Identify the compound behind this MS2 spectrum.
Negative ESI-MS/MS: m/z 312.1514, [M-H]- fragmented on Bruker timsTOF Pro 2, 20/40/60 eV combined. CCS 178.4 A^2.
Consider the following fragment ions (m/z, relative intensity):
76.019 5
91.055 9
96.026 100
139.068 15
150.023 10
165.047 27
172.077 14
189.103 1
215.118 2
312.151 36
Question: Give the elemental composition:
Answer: C18H20FN3O
Question: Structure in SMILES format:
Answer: CC(NC(=O)NCC1CC1c1ccccc1)c1cncc(F)c1
